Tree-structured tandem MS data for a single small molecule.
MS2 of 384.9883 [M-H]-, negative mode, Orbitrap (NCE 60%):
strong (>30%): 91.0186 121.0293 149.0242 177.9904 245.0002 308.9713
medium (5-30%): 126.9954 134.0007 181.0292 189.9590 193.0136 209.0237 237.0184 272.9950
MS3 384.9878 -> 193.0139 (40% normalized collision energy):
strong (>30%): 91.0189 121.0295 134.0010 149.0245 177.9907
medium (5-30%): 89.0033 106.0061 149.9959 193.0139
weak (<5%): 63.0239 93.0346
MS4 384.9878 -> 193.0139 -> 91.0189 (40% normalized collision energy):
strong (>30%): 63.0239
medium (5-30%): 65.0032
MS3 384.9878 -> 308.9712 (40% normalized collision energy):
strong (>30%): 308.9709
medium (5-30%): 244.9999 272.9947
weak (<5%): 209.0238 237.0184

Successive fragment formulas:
C16H11Cl2O7- -(C2H4O3)-> C14H7Cl2O4-
Formula	C16H12Cl2O7
Class	Benzene and substituted derivatives / Benzophenones
Smiles	COc1c(Cl)c(C)c(Cl)c(O)c1C(=O)c1c(O)cc(O)cc1C(=O)O
